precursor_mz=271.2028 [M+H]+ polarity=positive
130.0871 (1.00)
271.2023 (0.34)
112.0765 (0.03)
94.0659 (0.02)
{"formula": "C14H26N2O3", "precursor_ion": "C14H27N2O3+", "fragments": "130.0871 C6H12NO2+", "smiles": "C1CC(C)CCC1NC(=O)C(C)N1CC(O)C(O)C1", "instrument": "Bruker timsTOF Pro 2", "collision_energy": "20/40/60 eV combined", "ccs": "172.0"}
